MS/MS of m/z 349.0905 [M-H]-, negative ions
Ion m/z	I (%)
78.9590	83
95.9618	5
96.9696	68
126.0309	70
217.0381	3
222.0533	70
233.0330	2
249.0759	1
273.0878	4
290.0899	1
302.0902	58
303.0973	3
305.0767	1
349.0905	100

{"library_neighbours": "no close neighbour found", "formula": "C11H19N4O7P", "rdbe": "5", "smiles": "Cc1ncc([N+](=O)[O-])n1CC(CN1CCOCC1)OP(=O)(O)O", "name": "Dextrorotation nimorazole phosphate ester", "instrument": "Orbitrap ID-X", "collision_energy": "20% (normalized)"}
